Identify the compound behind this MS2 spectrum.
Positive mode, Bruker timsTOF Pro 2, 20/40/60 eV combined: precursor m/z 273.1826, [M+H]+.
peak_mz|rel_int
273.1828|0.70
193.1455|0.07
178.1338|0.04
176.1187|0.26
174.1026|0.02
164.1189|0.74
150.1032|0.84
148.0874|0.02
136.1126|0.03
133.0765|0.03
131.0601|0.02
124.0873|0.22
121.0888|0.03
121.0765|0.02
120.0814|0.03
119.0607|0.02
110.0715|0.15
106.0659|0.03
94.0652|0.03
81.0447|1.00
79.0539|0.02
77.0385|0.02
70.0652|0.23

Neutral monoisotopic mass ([M+H]+): 273.1826 - 1.0073 = 272.1753 Da
Against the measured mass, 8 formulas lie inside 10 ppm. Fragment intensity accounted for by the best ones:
C14H20N6 +1.4 ppm, 100%
C11H21FN6O -2.8 ppm, 90%
C13H25ClN4 -5.3 ppm, 44%
C13H24N2O4 +6.3 ppm, 35%
C8H22F2N6O2 -7.0 ppm, 22%
In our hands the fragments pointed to C14H20N6: +1.4 ppm, RDBE 8.
Diagnostic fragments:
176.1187 C10H14N3+, loss of C4H7N3
164.1189 C9H14N3+, loss of C5H7N3
150.1032 C8H12N3+, loss of C6H9N3
124.0873 C6H10N3+, loss of C8H11N3
110.0715 C5H8N3+, loss of C9H13N3
81.0447 C4H5N2+, loss of C10H16N4
70.0652 C4H8N+, loss of C10H13N5; pyrrolinium (proline/pyrrolidine immonium)
Suggested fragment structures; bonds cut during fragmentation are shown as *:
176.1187 *CCCC(*)c1ccc(N(C)C)nn1
164.1189 *CCC(*)c1ccc(N(C)C)nn1
150.1032 *C1CCCN1Cc1cc[nH]n1
124.0873 *c1ccc(N(C)C)nn1
The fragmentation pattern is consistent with c1cc(C2CCCN2Cc2cc[nH]n2)nnc1N(C)C, formula C14H20N6.
